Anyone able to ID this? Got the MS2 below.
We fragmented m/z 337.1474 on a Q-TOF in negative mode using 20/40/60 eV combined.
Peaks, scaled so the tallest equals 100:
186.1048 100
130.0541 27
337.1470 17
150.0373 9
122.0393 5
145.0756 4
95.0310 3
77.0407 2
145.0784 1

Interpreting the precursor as [M-H]- gives M = 337.1474 + 1.0073, i.e. 338.1547 Da.
formula_candidates=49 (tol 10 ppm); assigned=C19H19FN4O; error=+1.1 ppm; rdbe=12
Annotated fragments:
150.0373 C8H5FNO-, loss of C11H13N3
130.0541 C8H6N2-, loss of C11H12FN2O
122.0393 C7H5FN-, loss of C12H13N3O
Confirmed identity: 3-(3,5-dimethyl-1-phenyl-1H-pyrazol-4-yl)-1-[(4-fluorophenyl)methyl]urea, C19H19FN4O, c1(-n2nc(C)c(NC(=O)NCc3ccc(F)cc3)c2C)ccccc1
